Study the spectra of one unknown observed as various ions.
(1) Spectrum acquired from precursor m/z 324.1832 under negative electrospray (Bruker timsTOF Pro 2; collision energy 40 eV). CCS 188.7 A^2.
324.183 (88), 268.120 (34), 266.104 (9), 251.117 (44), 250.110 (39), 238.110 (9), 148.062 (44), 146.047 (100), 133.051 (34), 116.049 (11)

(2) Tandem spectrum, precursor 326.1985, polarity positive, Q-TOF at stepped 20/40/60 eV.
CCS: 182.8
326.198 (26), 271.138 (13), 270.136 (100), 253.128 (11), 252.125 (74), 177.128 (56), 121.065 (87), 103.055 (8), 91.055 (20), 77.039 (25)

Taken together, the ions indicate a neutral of 325.1905 from 324.1832 as [M-H]-; 325.1912 from 326.1985 as [M+H]+.
{"formula": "C18H23N5O", "fragments": "from the [M+H]+ precursor, 270.136 C14H16N5O+; 252.125 C14H14N5+; 177.128 C12H17O+; 121.065 C8H9O+; 77.039 C6H5+", "smiles": "c1cc(CNc2ncnc3c2cnn3C)cc(COC(C)(C)C)c1"}
